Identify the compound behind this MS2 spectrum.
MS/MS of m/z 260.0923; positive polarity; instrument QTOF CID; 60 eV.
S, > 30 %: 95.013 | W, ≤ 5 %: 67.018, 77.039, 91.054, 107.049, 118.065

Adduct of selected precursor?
[M+H]+
MolecularFormula:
C14H13NO4
Connectivity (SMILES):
O=C(O)CCc1ccc(NC(=O)c2ccoc2)cc1
